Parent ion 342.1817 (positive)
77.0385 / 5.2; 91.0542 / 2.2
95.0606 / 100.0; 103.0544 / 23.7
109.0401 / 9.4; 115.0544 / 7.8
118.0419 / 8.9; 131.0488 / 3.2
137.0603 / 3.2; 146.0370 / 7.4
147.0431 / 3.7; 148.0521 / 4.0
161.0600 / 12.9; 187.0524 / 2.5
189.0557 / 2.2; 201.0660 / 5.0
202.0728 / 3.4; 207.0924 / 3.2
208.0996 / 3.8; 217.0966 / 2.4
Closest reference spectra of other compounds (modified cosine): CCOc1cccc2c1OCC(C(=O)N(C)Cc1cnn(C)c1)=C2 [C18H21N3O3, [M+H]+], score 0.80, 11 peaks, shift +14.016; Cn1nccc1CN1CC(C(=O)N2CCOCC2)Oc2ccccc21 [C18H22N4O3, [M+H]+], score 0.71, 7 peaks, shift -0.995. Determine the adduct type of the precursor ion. [M+H]+. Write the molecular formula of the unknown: C19H23N3O3. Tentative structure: COc1cccc2c1OCC(C(=O)N(Cc1cnn(C)c1)C(C)C)=C2. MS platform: Bruker timsTOF Pro 2. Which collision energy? 60 eV. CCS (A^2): 190.8.
